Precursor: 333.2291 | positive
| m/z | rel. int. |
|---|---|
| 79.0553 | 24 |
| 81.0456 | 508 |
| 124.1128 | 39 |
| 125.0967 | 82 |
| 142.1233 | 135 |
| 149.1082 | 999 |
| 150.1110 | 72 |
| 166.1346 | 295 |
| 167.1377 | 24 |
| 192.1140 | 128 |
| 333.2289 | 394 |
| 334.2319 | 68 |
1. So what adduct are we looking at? [M+H]+
2. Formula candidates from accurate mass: C15H29FN4O3 (-1.6 ppm), C18H28N4O2 (+1.8 ppm), C18H33FO2S (+9.9 ppm); 16 CHNOPSFCl formulas within 10 ppm
3. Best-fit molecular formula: C18H28N4O2
4. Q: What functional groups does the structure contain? urea; pyrazole
5. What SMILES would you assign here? n1c(CNC(=O)NC2(C)CCOC2C2CC2)ccn1C1CCCC1
6. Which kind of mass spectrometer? Bruker timsTOF Pro 2
7. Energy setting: 20/40/60 eV combined
8. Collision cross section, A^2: 184.1
